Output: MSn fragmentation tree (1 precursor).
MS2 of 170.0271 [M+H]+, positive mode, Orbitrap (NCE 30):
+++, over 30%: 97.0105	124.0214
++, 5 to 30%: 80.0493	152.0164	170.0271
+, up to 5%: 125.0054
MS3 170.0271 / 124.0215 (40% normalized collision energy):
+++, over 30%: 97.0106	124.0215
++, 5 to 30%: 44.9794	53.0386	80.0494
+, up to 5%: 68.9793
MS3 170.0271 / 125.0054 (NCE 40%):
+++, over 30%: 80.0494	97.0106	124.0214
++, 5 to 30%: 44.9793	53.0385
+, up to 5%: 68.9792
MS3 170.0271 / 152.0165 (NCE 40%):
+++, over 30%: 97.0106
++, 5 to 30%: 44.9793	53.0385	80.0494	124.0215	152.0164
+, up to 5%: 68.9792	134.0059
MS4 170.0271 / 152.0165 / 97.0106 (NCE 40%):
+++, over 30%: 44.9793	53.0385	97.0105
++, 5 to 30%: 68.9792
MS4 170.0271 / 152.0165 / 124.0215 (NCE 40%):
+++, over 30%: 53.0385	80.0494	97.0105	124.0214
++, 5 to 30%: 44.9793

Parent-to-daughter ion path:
C7H8NO2S+, minus CH2O2 gives C6H6NS+
C7H8NO2S+, minus CH3NO gives C6H5OS+
C7H8NO2S+, minus H2O gives C7H6NOS+, minus C2HNO gives C5H5S+
C7H8NO2S+, minus H2O gives C7H6NOS+, minus CO gives C6H6NS+
1. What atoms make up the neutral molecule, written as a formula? C7H7NO2S
2. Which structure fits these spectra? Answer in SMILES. O=C(O)c1ncsc1C1CC1
